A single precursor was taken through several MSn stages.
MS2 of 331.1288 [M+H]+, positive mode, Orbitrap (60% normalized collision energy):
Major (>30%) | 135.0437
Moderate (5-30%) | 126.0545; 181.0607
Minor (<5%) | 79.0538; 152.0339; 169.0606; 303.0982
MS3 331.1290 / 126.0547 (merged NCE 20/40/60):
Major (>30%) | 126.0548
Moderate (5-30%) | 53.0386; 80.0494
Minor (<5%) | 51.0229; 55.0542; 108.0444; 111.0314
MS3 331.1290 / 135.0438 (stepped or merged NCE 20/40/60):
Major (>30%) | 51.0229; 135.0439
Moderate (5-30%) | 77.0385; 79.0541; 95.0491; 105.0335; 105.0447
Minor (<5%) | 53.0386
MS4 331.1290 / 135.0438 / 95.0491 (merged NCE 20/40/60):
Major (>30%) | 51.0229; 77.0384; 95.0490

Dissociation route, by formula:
C17H19N2O5+, minus C11H11NO3 gives C6H8NO2+
C17H19N2O5+, minus C9H12N2O3 gives C8H7O2+, minus C2O gives C6H7O+
FORMULA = C17H18N2O5
SMILES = CCOc1cn(C)c(C(=O)NCc2ccc3c(c2)OCO3)cc1=O
